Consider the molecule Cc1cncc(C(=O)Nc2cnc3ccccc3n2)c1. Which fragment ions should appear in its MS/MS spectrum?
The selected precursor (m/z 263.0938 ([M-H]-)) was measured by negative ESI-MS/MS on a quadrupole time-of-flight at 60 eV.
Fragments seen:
5–30 %: 142.0413 206.0721 207.0805 208.0537 208.0882 218.0761 234.0663
> 30 %: 92.0504 117.0459 145.0412
